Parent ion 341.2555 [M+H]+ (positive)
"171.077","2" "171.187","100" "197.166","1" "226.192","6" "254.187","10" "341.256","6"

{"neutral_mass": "340.2474", "candidate_formulas": "C17H32N4O3 (+2.3 ppm), C15H34F2N4S (+2.9 ppm), C15H29FN8 (-5.0 ppm), C10H29FN10O2 (+6.8 ppm); 13 CHNOPSFCl formulas within 10 ppm", "formula": "C17H32N4O3", "precursor_ion": "C17H33N4O3+", "groups": "amide, tertiary amine, urea, piperazine, morpholine", "smiles": "CC(C)(C)CCN1CCN(C(=O)NCC(=O)N2CCOCC2)CC1", "name": "4-(3,3-dimethylbutyl)-N-[2-(morpholin-4-yl)-2-oxoethyl]piperazine-1-carboxamide", "instrument": "Bruker timsTOF Pro 2", "collision_energy": "20 eV", "ccs": "182.3"}
